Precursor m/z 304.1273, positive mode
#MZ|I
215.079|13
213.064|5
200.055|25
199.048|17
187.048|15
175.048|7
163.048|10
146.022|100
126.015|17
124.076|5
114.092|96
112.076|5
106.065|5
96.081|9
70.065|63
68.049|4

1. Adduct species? [M+H]+
2. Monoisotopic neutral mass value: 303.1195
3. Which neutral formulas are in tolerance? C13H16F3N3O2 (+1.9 ppm), C18H19ClFN (+3.4 ppm), C8H17ClF3N7 (+4.7 ppm), C9H23Cl2N5O2 (-9.4 ppm); 33 CHNOPSFCl formulas within 10 ppm
4. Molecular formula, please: C13H16F3N3O2
5. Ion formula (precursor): C13H17F3N3O2+
6. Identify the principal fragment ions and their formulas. 200.055 C9H7F3N2+; 199.048 C9H6F3N2+; 146.022 C6H3F3N+; 114.092 C6H12NO+; 70.065 C4H8N+
7. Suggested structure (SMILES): O=C1C(Nc2ccc(C(F)(F)F)cn2)CCCN1CCO
8. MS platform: Bruker timsTOF Pro 2
9. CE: 60 eV
10. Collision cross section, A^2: 164.9
